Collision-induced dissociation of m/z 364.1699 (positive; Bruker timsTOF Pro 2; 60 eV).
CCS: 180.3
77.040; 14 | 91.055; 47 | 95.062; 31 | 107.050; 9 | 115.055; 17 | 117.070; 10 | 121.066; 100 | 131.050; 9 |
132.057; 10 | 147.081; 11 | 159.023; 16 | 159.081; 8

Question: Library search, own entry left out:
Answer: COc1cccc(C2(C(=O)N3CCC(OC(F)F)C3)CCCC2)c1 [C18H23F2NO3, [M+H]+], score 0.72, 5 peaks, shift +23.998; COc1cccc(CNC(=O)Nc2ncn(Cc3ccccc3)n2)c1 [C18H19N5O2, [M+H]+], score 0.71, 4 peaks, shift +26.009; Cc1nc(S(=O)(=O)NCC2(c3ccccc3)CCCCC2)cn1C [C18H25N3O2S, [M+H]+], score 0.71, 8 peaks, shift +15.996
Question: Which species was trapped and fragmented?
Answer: [M+H]+
Question: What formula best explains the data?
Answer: C18H25N3O3S
Question: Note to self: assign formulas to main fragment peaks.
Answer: 121.066 C8H9O+, 115.055 C9H7+, 95.062 C5H7N2+, 91.055 C7H7+, 77.040 C6H5+
Question: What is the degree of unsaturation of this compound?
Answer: 8
Question: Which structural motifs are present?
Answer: methoxy; sulfonamide; benzene ring; imidazole
Question: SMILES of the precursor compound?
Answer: COc1ccc(C2CCCCCN2S(=O)(=O)c2cn(C)c(C)n2)cc1
